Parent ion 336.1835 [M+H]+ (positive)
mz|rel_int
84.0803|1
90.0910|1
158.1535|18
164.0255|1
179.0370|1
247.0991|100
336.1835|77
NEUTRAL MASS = 335.1764
CANDIDATE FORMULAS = C8H24ClF2N9O (+0.5 ppm), C18H26ClN3O (-0.6 ppm), C15H29NO5S (-1.3 ppm), C13H23F2N5O3 (-2.0 ppm), C15H27ClFN3O2 (-4.1 ppm); 13 CHNOPSFCl formulas within 5 ppm
FORMULA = C18H26ClN3O
PRECURSOR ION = C18H27ClN3O+
FRAGMENTS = 247.0991 C14H16ClN2+; 158.1535 C9H20NO+
CLASS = Aminoquinolines and derivatives
NAME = Hydroxychloroquine
SMILES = C(C)(CCCN(CC)CCO)Nc1ccnc2cc(Cl)ccc12
INSTRUMENT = Orbitrap ID-X
COLLISION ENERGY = NCE 20%
